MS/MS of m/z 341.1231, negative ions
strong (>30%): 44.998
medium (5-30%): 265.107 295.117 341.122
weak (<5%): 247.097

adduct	[M+HCOO]-
formula	C15H20O6
neutral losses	CH2O2 (formic acid from the adduct) to 295.117
groups	ketone; alcohol; epoxide
smiles	CC1=CC2OC3C(O)CC(C)(C34CO4)C2(CO)C(O)C1=O
name	Deoxynivalenol
instrument	Orbitrap ID-X
collision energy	NCE 15/20/60 merged
